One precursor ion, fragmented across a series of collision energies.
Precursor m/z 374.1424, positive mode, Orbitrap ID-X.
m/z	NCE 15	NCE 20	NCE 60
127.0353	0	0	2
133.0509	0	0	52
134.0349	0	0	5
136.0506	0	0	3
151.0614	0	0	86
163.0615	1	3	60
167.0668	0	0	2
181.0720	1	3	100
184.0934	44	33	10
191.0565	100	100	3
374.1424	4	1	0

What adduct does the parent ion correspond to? [M+H]+
Top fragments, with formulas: 191.0565 C8H7N4O2+; 184.0934 C10H12F2N+; 163.0615 C7H7N4O+; 151.0614 C6H7N4O+; 133.0509 C6H5N4+
MolecularFormula: C18H17F2N5O2
Proposed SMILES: Cn1ncc2c(=O)n(CC(=O)N3CCC(c4c(F)cccc4F)C3)cnc21
